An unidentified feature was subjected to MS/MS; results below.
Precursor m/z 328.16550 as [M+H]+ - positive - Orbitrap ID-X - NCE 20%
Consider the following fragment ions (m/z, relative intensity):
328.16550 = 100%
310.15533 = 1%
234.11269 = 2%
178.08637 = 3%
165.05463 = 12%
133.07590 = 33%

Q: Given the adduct [M+H]+, what is the neutral mass? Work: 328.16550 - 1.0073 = 327.1582 Da.
17 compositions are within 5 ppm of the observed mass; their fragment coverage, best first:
C18H21N3O3 -0.2 ppm, 100%
C11H21N9OS -2.3 ppm, 100%
C15H22FN3O4 -3.7 ppm, 100%
C16H23F2N3S +0.5 ppm, 91%
C13H22ClN7O +2.4 ppm, 77%
Tie-break: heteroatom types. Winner C18H21N3O3 (-0.2 ppm, RDBE 10); runner-up C11H21N9OS needs more element kinds.
Interpretation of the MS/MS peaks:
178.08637 C10H12NO2+, loss of C8H10N2O
165.05463 C9H9O3+, loss of C9H13N3
133.07590 C8H9N2+, loss of C10H13NO3
Best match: COc1ccc(C(=O)N(C)C2CN(c3ccccn3)C2)cc1OC [C18H21N3O3]
